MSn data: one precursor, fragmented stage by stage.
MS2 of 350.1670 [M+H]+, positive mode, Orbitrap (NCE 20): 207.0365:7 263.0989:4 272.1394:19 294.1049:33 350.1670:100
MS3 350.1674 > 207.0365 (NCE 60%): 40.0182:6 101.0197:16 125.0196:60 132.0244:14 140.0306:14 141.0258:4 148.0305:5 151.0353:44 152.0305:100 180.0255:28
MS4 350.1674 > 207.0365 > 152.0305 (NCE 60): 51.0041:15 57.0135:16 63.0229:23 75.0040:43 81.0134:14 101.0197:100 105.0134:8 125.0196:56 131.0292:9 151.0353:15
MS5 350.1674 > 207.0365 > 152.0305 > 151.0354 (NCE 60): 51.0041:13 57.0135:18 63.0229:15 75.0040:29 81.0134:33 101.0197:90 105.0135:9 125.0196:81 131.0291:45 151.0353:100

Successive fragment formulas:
C18H22F2N3O2+ -(C8H17NO)-> C10H5F2N2O+ -(C2HNO)-> C8H4F2N+
Formula	C18H21F2N3O2
Smiles	CC1(O)CN(C(=O)c2cn(C(C)(C)C)nc2-c2ccc(F)cc2F)C1
